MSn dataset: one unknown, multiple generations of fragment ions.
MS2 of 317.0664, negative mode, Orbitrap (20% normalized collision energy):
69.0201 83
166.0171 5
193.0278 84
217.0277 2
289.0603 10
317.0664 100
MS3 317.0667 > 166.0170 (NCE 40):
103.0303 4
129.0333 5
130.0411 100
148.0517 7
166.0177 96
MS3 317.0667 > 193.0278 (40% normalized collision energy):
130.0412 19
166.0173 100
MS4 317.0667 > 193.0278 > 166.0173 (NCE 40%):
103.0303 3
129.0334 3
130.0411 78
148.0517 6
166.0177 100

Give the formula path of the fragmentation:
C12H10ClN8O- -(C4H4N4O)-> C8H6ClN4- -(CHN)-> C7H5ClN3-
Selected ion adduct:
[M-H]-
So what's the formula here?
C12H11ClN8O
SMILES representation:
O=C(CCn1cnnn1)Nc1cc(Cl)ccc1-n1cncn1
